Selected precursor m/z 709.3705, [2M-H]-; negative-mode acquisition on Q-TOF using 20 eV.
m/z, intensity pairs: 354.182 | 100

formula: C20H25N3O3
fragments: 354.182 C20H24N3O3-
